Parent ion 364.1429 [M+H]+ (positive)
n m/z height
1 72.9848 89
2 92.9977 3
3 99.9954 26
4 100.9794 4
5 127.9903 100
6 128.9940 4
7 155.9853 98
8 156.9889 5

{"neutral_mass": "363.1350", "formula": "C18H22ClN3O3", "rdbe": "9", "groups": "amide; pyridine; aryl chloride", "smiles": "CCc1onc(C)c1NC(=O)c1cnc(OC2CCCCC2)c(Cl)c1", "name": "5-chloro-6-(cyclohexyloxy)-N-(5-ethyl-3-methyl-1,2-oxazol-4-yl)pyridine-3-carboxamide", "instrument": "Bruker timsTOF Pro 2", "collision_energy": "60 eV", "ccs": "201.2"}
